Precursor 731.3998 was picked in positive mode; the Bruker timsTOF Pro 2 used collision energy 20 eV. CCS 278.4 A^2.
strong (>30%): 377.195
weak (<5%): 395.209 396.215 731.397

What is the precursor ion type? [2M+Na]+
What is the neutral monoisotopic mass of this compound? 354.2056
What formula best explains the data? C20H26N4O2
Composition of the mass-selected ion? C40H52N8NaO4+
Total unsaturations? 10
